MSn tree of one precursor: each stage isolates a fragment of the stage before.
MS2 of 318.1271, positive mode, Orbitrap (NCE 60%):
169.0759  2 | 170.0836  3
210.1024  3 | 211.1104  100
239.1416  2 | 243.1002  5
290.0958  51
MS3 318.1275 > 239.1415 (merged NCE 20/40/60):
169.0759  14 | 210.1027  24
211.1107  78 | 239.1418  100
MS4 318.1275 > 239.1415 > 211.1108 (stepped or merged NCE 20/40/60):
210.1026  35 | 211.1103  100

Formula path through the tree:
C16H20N3O2S+ -(CH3O2S)-> C15H17N3+ -(C2H4)-> C13H13N3+
- Which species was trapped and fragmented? [M+H]+
- Based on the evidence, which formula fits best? C16H19N3O2S
- Which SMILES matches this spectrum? c1(Nc2ccc(S(C)(=O)=O)cc2)cc(C2CCC2)nc(C)n1
